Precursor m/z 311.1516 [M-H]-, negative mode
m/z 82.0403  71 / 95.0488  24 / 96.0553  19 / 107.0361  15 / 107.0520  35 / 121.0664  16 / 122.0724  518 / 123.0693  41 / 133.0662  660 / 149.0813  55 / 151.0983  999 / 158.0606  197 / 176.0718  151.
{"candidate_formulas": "C17H20N4O2 (+0.8 ppm), C14H21FN4O3 (-2.9 ppm), C10H25FN6S2 (+7.2 ppm), C12H26FN2O4P (-8.2 ppm), C15H19F3N4 (+8.6 ppm); 31 CHNOPSFCl formulas within 10 ppm", "formula": "C17H20N4O2", "fragments": "176.0718 C10H10NO2-, 158.0606 C10H8NO-, 151.0983 C7H11N4-, 149.0813 C7H9N4-, 133.0662 C9H9O-, 123.0693 C5H7N4-, 122.0724 C6H8N3-, 82.0403 C3H4N3-", "smiles": "Cc1nc(C2CCCN2C(=O)C2COc3ccccc3C2)n[nH]1", "name": "3-[(2S)-1-(3,4-dihydro-2H-1-benzopyran-3-carbonyl)pyrrolidin-2-yl]-5-methyl-1H-1,2,4-triazole", "instrument": "Bruker timsTOF Pro 2", "collision_energy": "40 eV", "ccs": "174.9"}
